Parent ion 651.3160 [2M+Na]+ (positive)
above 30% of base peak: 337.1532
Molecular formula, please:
C18H22N2O3
Which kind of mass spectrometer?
Bruker timsTOF Pro 2
Which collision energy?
60 eV
Collision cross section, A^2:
260.4
